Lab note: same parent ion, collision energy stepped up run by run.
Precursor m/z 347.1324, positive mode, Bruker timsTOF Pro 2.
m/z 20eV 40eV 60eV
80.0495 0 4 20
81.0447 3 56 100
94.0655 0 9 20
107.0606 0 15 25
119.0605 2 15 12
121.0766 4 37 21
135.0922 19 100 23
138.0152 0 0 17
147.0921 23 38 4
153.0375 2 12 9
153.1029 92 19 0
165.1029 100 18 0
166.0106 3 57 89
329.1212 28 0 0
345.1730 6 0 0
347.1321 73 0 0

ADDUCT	[M+H]+
FRAGMENTS	329.1212 C17H15F2N4O+; 166.0106 C8H2F2NO+; 153.0375 C8H5F2N+; 147.0921 C9H11N2+; 138.0152 C7H2F2N+; 135.0922 C8H11N2+; 121.0766 C7H9N2+; 119.0605 C7H7N2+
FORMULA	C17H16F2N4O2
SMILES	N#Cc1cc(F)c(C(=O)NCC2CCCOC2c2ccn[nH]2)c(F)c1
